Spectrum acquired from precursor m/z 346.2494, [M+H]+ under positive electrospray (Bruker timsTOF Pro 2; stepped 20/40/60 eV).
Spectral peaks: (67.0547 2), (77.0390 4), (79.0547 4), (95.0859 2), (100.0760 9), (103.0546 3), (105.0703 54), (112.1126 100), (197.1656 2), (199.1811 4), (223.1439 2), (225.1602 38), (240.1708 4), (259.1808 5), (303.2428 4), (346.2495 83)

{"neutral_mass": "345.2416", "fragments": "259.1808 C16H23N2O+, 240.1708 C12H22N3O2+, 225.1602 C12H21N2O2+, 112.1126 C7H14N+, 105.0703 C8H9+, 100.0760 C5H10NO+, 79.0547 C6H7+, 77.0390 C6H5+", "neutral_losses": "C4H9NO (morpholine) to 259.1808", "formula": "C20H31N3O2", "rdbe": "7", "smiles": "Cc1ccccc1CNC(=O)N1CCC(CCN2CCOCC2)CC1"}
